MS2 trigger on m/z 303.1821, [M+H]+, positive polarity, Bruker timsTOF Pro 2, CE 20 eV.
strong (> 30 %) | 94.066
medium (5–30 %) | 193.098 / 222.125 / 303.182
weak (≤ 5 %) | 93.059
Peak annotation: 222.125 C11H16N3O2+, 193.098 C10H13N2O2+, 94.066 C6H8N+. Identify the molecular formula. C16H22N4O2. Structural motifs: amide, imidazole. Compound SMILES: CCn1ccnc1C1OCCC1C(=O)NCc1cccn1C.
